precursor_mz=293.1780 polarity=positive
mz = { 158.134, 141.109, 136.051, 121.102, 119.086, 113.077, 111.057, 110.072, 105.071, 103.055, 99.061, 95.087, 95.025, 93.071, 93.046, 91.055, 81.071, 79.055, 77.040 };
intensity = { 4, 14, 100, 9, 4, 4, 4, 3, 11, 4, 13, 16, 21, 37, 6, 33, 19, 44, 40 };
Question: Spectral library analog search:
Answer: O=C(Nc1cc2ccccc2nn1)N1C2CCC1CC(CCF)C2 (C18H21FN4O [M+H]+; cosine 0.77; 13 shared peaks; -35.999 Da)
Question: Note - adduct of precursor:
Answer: [M+H]+
Question: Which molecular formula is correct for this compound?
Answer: C15H21FN4O
Question: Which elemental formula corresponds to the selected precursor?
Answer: C15H22FN4O+
Question: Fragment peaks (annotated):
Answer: 141.109 C9H14F+; 136.051 C6H6N3O+; 99.061 C6H8F+; 95.087 C7H11+; 81.071 C6H9+
Question: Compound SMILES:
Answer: c1cc(NC(=O)N2C3CCC2CC(CCF)C3)nc(C)n1
Question: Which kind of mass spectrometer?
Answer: Bruker timsTOF Pro 2
Question: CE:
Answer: 60 eV
Question: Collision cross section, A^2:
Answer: 174.4
